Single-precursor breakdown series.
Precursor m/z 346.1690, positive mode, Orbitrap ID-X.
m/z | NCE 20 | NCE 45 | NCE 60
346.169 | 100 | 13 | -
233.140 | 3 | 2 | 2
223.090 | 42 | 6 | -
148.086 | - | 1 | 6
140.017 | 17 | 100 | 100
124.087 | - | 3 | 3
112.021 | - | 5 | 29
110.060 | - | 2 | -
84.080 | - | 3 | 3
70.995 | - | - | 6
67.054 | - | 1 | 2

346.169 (C17H24N5OS+) dominates at low energy and 140.017 (C6H6NOS+) at high energy.
Adduct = [M+H]+
Formula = C17H23N5OS
Smiles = Cc1cnc(N(C)C2CCCN(C(=O)c3sc(C)nc3C)C2)nc1
Name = N-[1-(2,4-dimethyl-1,3-thiazole-5-carbonyl)piperidin-3-yl]-N,5-dimethylpyrimidin-2-amine
